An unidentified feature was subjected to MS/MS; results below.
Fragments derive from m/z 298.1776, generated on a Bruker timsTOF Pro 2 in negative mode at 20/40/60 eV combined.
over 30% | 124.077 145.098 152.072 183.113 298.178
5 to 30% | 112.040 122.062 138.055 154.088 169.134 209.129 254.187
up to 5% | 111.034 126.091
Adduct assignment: [M-H]-. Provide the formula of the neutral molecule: C14H25N3O4. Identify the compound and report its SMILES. CC(C)N1CC(C(=O)N(CCN(C)C)CC(=O)O)CC1=O.
